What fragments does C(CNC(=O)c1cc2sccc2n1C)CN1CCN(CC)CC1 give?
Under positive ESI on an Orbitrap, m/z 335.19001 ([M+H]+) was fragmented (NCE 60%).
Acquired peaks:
m/z (Th)	Abundance	Ion
221.07452	93	C11H13N2OS+
198.16022	41	C10H20N3O+
164.01630	1000	C8H6NOS+
138.03696	27	C7H8NS+
136.02135	57	C7H6NS+
72.08046	23	C4H10N+
